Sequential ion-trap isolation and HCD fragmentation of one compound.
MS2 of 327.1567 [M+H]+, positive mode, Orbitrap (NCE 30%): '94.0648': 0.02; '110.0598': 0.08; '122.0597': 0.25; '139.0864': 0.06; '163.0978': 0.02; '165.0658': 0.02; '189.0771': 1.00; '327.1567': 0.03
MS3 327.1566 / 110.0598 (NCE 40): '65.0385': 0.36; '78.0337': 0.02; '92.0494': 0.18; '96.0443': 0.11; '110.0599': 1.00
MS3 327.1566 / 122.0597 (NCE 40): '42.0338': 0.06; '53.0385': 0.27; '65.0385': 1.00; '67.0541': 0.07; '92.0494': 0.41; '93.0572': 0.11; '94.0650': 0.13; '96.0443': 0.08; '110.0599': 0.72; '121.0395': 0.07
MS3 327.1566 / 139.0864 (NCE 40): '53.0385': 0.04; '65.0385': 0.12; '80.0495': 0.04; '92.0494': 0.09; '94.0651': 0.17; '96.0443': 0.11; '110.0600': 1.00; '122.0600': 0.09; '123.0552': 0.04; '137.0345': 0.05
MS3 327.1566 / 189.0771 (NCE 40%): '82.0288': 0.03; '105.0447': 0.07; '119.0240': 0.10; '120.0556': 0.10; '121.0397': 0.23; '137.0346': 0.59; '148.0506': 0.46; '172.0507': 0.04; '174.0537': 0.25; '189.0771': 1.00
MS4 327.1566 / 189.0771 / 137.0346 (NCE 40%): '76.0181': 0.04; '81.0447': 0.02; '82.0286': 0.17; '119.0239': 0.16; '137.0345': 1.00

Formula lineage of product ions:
C16H19N6O2+, minus C10H11N5O gives C6H8NO+
C16H19N6O2+, minus C9H11N5O gives C7H8NO+
C16H19N6O2+, minus C9H8N4O gives C7H11N2O+
C16H19N6O2+, minus C7H10N2O gives C9H9N4O+
Q: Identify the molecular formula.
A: C16H18N6O2
Q: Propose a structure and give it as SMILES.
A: COc1ncccc1CNC(=O)Nc1cnc2c(c1)c(C)nn2C
